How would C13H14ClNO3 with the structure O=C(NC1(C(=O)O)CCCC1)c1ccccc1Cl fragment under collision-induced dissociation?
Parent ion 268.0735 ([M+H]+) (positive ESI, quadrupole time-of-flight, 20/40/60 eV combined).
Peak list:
S (above 30% of base peak): [138.9960 [C7H4ClO+], 111.0004 [C6H4Cl+]]
M (5-30%): [222.0692 [C12H13ClNO+], 75.0237 [C6H3+]]
W (below 5%): [74.0160 [C6H2+], 84.0814 [C5H10N+]]
CCS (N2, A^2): 151.7
